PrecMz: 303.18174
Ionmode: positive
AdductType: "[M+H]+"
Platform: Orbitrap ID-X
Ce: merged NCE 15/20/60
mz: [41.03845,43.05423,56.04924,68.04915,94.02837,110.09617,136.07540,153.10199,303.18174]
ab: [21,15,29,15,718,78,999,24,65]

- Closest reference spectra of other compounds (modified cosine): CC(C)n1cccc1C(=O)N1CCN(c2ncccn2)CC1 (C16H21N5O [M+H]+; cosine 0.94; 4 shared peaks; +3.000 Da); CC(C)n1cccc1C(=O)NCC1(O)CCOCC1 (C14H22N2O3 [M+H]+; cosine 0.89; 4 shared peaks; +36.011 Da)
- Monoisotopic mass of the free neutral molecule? 302.1743
- Molecular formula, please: C16H22N4O2
- Fragment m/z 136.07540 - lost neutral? C8H13N3O
- RDBE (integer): 8
- Which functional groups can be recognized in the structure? amide
- Predicted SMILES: o1nc(C2(NC(=O)c3cccn3C(C)C)CCCC2)nc1C
